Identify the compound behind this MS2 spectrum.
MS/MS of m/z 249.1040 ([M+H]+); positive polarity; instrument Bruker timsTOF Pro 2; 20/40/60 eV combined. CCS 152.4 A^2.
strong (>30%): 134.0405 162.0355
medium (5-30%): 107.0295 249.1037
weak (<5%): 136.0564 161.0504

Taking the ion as [M+H]+, the neutral mass is 249.1040 - 1.0073 = 248.0967 Da.
Accurate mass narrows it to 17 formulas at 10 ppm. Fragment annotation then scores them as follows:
C13H13FN2O2 +2.5 ppm, 100%
C16H12N2O +7.1 ppm, 62%
C6H10F2N8O +8.7 ppm, 100%
C8H16N4O3S +9.7 ppm, 85%
Tied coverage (C13H13FN2O2 / C6H10F2N8O). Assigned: C13H13FN2O2 | +2.5 ppm | RDBE 8
Interpreting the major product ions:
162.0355 C9H5FNO+, loss of C4H9NO
161.0504 C9H6FN2+, loss of C4H8O2
134.0405 C8H5FN+, loss of C5H9NO2
Bond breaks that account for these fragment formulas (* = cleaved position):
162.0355 *C(=O)c1c[nH]c2cc(F)ccc12
134.0405 *c1c[nH]c2cc(F)ccc12
Answer: C13H13FN2O2, O=C(NC1CCOC1)c1c[nH]c2cc(F)ccc12
